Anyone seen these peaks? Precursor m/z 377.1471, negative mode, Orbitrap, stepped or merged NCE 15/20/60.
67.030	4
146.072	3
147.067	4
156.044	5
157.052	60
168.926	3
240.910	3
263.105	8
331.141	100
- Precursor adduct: [M+HCOO]-
- What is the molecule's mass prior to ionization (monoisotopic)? 332.1498
- From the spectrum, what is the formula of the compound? C17H16N8
- Formula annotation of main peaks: 331.141 C17H15N8-; 157.052 C8H5N4-; 67.030 C3H3N2-
- Loss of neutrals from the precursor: CH2O2 (formic acid from the adduct) to 331.141
- Which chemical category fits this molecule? Benzimidazoles
- functional_groups: aniline nitrogen; benzene ring; imidazole; pyrazole; pyrimidine
- Which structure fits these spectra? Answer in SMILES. N(c1ccc2nc[nH]c2c1)c1nccc(Nc2cc(C3CC3)[nH]n2)n1
